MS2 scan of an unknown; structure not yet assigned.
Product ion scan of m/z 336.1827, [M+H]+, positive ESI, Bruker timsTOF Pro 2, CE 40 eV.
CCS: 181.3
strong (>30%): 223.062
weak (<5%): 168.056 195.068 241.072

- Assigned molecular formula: C19H21N5O
- SMILES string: c1ccc(-c2ccnc3c(C(=O)N4CCCC(C)CC4)cnn23)cn1
